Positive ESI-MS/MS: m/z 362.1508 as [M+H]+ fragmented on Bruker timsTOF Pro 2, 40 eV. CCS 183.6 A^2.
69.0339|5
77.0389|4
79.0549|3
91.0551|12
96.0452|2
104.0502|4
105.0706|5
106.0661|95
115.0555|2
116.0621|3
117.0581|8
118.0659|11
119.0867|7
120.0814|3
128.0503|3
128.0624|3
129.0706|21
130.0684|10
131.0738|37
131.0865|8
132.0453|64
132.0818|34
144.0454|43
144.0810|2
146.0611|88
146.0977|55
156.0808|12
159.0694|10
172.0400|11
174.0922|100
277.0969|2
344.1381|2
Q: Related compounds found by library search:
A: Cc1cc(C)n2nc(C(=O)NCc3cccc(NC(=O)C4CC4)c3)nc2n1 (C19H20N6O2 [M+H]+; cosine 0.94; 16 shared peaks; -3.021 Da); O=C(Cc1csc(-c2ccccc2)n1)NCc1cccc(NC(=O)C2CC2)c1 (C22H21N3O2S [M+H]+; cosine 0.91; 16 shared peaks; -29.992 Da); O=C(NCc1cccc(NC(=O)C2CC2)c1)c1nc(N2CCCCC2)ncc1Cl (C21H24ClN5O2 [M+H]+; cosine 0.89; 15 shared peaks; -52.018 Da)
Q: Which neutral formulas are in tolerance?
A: C21H19N3O3 (+2.4 ppm), C13H23N5O5S (+4.2 ppm), C14H27F3NO2PS (-4.7 ppm); 81 CHNOPSFCl formulas within 10 ppm
Q: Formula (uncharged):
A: C21H19N3O3
Q: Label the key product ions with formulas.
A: 174.0922 C11H12NO+, 146.0611 C9H8NO+, 106.0661 C7H8N+
Q: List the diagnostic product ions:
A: 91.0551 = benzyl/tropylium
Q: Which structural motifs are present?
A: amide, benzene ring, pyridine
Q: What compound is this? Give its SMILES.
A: O=C(NCc1cccc(NC(=O)C2CC2)c1)c1cc2ccccc2c(=O)[nH]1
